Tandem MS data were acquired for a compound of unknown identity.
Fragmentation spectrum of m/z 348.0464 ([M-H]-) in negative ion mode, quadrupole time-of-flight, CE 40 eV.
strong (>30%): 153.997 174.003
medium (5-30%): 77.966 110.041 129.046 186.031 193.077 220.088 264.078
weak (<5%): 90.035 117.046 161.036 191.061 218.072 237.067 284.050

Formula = C15H12FN3O4S
Smiles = O=C(O)c1ccc2[nH]c(CNS(=O)(=O)c3ccccc3F)nc2c1
Name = 2-[(2-fluorobenzenesulfonamido)methyl]-1H-1,3-benzodiazole-5-carboxylic acid
